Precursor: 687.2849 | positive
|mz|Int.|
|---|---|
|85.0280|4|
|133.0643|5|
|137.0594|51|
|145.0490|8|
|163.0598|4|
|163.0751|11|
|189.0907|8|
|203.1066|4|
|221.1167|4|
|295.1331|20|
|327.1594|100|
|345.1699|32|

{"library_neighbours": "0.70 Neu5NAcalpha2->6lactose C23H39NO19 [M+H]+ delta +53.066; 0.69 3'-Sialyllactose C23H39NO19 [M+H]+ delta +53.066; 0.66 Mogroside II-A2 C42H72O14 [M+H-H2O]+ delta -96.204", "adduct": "[M+H]+", "neutral_mass": "686.2786", "formula": "C32H46O16", "precursor_ion": "C32H47O16+", "fragments": "345.1699 C20H25O5+; 327.1594 C20H23O4+; 295.1331 C19H19O3+; 189.0907 C12H13O2+; 163.0751 C10H11O2+; 145.0490 C6H9O4+; 137.0594 C8H9O2+; 133.0643 C9H9O+", "name": "Secoisolariciresinol diglucoside", "smiles": "C(COC1OC(CO)C(O)C(O)C1O)(Cc1ccc(O)c(OC)c1)C(COC1OC(CO)C(O)C(O)C1O)Cc1ccc(O)c(OC)c1", "main_genus": "Linum", "instrument": "Orbitrap ID-X", "collision_energy": "15% (normalized)"}
